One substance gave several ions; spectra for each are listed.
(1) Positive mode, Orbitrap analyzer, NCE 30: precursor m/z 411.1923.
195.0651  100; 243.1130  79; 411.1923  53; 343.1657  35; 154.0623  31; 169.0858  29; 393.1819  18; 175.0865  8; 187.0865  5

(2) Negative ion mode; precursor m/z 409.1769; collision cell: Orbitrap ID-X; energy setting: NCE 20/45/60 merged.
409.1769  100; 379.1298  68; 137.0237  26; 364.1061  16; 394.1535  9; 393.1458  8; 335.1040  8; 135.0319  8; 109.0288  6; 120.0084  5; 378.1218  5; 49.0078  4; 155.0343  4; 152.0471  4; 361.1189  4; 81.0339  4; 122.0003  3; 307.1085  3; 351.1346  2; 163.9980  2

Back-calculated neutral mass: 410.1850 from 411.1923 as [M+H]+; 410.1842 from 409.1769 as [M-H]-.
Formula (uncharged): C23H26N2O5
Fragmentation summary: from the [M+H]+ precursor, 343.1657 C19H23N2O4+; 243.1130 C14H15N2O2+; 195.0651 C10H11O4+; 169.0858 C9H13O3+; 154.0623 C8H10O3+
Predicted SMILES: COc1cc(C(=O)Nc2ccc3c(c2)N(C(=O)C2CC2)CCC3)cc(OC)c1OC
